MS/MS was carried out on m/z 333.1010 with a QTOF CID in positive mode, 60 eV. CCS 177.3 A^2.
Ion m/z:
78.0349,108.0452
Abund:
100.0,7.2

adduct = [M+H]+
formula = C17H17ClN2O3
precursor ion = C17H18ClN2O3+
fragments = 108.0452 C6H6NO+, 78.0349 C5H4N+
rdbe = 10
smiles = COc1cccnc1C(=O)N1CCC(Oc2ccc(Cl)cc2)C1
